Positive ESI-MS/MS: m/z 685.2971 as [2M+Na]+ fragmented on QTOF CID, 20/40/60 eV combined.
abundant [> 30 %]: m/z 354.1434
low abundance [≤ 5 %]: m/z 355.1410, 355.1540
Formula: C17H21N3O4
Rdbe: 9
Smiles: CCOC(=O)c1cnn2ccc(NC(=O)CCC3CCCO3)cc12
